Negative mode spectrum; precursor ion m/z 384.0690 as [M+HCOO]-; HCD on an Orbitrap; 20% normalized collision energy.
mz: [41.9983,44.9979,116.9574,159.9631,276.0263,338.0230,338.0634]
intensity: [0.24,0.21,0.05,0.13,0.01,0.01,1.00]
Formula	C16H18ClNO3S
Precursor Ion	C17H19ClNO5S-
Fragments	338.0634 C16H17ClNO3S-, 159.9631 C5H3ClNOS-, 116.9574 C4H2ClS-, 41.9983 CNO-
Diagnostic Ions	41.9983 = cyanate
Smiles	Cc1ccc(C(CNC(=O)c2ccc(Cl)s2)OCCO)cc1
